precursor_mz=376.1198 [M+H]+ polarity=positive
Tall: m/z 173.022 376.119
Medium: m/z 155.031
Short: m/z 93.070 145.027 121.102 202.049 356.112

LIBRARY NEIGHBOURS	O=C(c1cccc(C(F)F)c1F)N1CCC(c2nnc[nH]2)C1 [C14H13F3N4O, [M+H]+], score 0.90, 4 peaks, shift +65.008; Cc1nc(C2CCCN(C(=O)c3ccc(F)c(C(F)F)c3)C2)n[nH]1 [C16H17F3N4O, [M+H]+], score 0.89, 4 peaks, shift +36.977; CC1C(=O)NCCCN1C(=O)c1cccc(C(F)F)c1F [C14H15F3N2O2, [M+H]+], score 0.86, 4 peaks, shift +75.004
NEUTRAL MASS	375.1116
FORMULA	C17H20F3NO3S
PRECURSOR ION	C17H21F3NO3S+
SMILES	O=C(c1cccc(C(F)F)c1F)N1CCC2(CC1)CCS(=O)(=O)CC2
NAME	9-[3-(difluoromethyl)-2-fluorobenzoyl]-3lambda6-thia-9-azaspiro[5.5]undecane-3,3-dione
INSTRUMENT	Bruker timsTOF Pro 2
COLLISION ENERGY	40 eV
CCS	188.7
